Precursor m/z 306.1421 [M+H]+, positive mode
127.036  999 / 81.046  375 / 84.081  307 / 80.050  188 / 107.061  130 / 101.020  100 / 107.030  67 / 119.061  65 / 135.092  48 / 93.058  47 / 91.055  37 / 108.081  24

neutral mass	305.1340
formula	C16H17F2N3O
fragments	127.036 C7H5F2+, 93.058 C6H7N+, 84.081 C5H10N+
smiles	O=C(Cc1ccc(F)c(F)c1)N1CCCCC1c1cn[nH]c1
instrument	Bruker timsTOF Pro 2
collision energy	60 eV
ccs	171.6
